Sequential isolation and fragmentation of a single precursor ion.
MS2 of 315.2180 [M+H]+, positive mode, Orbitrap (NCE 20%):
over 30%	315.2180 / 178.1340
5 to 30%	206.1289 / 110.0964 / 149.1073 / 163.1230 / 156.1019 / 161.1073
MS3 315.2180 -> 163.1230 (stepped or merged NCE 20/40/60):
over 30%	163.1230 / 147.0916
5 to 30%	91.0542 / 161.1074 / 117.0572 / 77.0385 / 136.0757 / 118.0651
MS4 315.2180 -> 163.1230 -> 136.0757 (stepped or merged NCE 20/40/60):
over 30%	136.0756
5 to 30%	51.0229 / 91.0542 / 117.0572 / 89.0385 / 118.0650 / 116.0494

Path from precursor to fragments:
C18H27N4O+ -(C8H12N2O)-> C10H15N2+
Question: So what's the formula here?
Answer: C18H26N4O
Question: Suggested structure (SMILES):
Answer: CN(C)c1nccc2c1CN(C(=O)C13CCCC1NCC3)CC2
